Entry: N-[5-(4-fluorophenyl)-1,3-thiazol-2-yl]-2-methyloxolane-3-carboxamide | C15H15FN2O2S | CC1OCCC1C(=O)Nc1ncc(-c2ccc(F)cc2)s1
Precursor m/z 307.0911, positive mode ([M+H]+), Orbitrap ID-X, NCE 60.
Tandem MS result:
m/z,Abund
41.0387,5.9
43.0179,2.6
67.0542,5.2
69.0334,48.3
85.9695,6.3
109.0448,89.6
134.0400,36.2
135.0479,13.1
149.0509,4.6
152.0091,3.8
153.0168,100.0
166.0121,4.4
168.0278,4.2
193.0231,5.7
195.0387,24.6
221.0181,81.9
221.0551,5.8
